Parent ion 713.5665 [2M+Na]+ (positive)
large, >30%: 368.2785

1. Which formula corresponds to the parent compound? C20H35N5
2. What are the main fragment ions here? 368.2785 C20H35N5Na+
3. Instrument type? Bruker timsTOF Pro 2
4. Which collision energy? 40 eV
5. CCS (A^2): 287.5
